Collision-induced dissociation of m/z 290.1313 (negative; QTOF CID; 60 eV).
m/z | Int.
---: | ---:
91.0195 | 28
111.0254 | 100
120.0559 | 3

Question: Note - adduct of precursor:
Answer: [M-H]-
Question: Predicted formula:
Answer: C15H18FN3O2
Question: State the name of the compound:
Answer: 3-ethyl-N-[2-(3-fluorophenoxy)propyl]-1H-pyrazole-5-carboxamide
Question: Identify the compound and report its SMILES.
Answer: CCc1cc(C(=O)NCC(C)Oc2cccc(F)c2)[nH]n1
